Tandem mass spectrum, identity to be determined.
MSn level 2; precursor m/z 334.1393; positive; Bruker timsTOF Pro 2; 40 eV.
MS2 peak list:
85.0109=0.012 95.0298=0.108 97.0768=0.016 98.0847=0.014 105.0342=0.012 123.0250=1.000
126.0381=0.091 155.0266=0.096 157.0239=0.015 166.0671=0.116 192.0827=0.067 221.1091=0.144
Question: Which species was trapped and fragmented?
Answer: [M+H]+
Question: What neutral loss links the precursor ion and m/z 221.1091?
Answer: C5H7NS
Question: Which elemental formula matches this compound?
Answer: C17H20FN3OS
Question: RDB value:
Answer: 9
Question: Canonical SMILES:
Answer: c1(F)ccc(C(=O)N2CCN(CCc3csc(C)n3)CC2)cc1
Question: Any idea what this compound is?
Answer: 1-(4-fluorobenzoyl)-4-[2-(2-methyl-1,3-thiazol-4-yl)ethyl]piperazine
